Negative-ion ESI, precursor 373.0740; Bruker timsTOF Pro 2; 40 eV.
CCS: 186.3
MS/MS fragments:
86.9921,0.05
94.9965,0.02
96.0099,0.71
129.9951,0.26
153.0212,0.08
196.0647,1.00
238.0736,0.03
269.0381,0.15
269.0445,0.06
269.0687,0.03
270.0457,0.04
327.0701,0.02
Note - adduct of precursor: [M+HCOO]-. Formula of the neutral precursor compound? C13H17ClN4O2S. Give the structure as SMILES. NC(=O)CSCC(=O)N1CCN(c2cc(Cl)ccn2)CC1.
